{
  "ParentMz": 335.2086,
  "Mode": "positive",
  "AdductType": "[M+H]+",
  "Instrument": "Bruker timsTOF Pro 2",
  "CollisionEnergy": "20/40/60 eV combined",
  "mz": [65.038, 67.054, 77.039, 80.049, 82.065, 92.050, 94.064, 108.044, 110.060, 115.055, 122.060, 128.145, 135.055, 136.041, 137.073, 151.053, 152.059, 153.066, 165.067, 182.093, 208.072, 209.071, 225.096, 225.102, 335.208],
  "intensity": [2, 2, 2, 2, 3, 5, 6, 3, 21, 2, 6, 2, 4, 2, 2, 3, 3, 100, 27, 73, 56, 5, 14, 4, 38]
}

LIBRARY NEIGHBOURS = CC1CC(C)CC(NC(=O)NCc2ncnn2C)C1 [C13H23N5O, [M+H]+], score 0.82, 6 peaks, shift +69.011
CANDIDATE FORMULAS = C17H26N4O3 (+2.5 ppm), C11H27N8O2P (+5.6 ppm), C14H27F5N2O (-9.1 ppm), C15H25F3N4O (+9.8 ppm); 20 CHNOPSFCl formulas within 10 ppm
FORMULA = C17H26N4O3
FRAGMENTS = 208.072 C9H10N3O3+, 182.093 C8H12N3O2+, 165.067 C8H9N2O2+, 153.066 C7H9N2O2+, 110.060 C6H8NO+
SMILES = O=C(NC1CCCCCCC1)N1CCC(c2cc(=O)[nH]c(=O)[nH]2)C1
